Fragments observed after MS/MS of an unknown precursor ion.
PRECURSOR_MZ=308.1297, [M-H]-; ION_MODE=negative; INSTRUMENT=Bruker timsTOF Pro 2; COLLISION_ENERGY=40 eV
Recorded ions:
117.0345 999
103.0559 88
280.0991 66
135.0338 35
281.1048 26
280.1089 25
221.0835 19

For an [M-H]- ion, the uncharged species has mass 308.1297 + 1.0073 = 309.1370 Da.
31 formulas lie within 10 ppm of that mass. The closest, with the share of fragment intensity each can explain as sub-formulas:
C10H21FN5O3P +1.2 ppm, 100%
C19H19NO3 +1.6 ppm, 100%
C7H19F4N7S +3.6 ppm, 100%
C12H16FN7O2 +6.6 ppm, 100%
Tied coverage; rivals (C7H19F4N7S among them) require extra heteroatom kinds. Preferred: C19H19NO3, +1.6 ppm, RDBE 11.
Taking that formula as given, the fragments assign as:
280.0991 C17H14NO3-, loss of ethylene (C2H4)
135.0338 C7H5NO2-, loss of C12H13O
117.0345 C8H5O-, loss of C11H13NO2
103.0559 C8H7-, loss of C11H11NO3
Substructures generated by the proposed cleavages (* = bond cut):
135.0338 *Nc1ccc(C(=O)O*)cc1
The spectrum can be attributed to methyl 4-(1-phenylcyclobutaneamido)benzoate, C19H19NO3, COC(=O)c1ccc(NC(=O)C2(c3ccccc3)CCC2)cc1.
